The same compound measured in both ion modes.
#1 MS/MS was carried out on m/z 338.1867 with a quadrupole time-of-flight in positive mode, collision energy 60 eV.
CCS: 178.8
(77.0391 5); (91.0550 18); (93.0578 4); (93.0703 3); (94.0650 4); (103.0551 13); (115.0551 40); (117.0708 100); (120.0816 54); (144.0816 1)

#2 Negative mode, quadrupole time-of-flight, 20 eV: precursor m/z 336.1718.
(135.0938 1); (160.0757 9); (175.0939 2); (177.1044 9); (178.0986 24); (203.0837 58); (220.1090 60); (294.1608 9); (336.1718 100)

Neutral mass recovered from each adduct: 337.1794 from 338.1867 as [M+H]+, 337.1791 from 336.1718 as [M-H]-.
Which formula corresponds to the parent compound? C20H23N3O2. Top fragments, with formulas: from the [M-H]- precursor, 294.1608 C18H20N3O-, 220.1090 C11H14N3O2-, 203.0837 C11H11N2O2-, 178.0986 C9H12N3O-, 177.1044 C10H13N2O-. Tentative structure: CC(=O)Nc1cccc(C(C)NC(=O)NC2Cc3ccccc3C2)c1.
